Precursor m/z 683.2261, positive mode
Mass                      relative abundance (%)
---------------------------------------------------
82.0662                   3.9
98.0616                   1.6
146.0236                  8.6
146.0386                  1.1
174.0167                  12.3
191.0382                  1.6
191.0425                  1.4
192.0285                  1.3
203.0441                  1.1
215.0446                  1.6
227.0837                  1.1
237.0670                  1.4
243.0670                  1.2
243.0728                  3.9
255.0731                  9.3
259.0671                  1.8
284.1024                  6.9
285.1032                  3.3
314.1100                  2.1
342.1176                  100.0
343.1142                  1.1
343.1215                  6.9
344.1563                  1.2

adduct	[2M+H]+
formula	C14H14F3N5O2
precursor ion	C28H29F6N10O4+
smiles	O=C(c1ccc(C(F)(F)F)cn1)N1CCC(O)(Cn2ccnn2)C1
instrument	Bruker timsTOF Pro 2
collision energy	stepped 20/40/60 eV
ccs	249.0
